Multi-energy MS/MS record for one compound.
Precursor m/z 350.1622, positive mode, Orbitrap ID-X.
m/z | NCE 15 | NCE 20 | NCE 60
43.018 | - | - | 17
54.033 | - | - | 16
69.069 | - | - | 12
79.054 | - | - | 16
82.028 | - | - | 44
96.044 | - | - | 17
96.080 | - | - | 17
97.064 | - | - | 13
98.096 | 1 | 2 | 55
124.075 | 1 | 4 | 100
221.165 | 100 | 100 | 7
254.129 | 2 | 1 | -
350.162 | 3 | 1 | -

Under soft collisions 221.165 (C13H21N2O+) leads; under hard collisions 124.075 (C7H10NO+) leads.
Selected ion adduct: [M+H]+. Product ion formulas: 221.165 C13H21N2O+; 124.075 C7H10NO+; 98.096 C6H12N+; 97.064 C6H9O+; 96.080 C6H10N+; 96.044 C5H6NO+; 82.028 C4H4NO+; 79.054 C6H7+. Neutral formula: C18H24ClN3O2. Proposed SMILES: C1CC(COc2ccncc2Cl)CCN1Cc1ncoc1C(C)C.
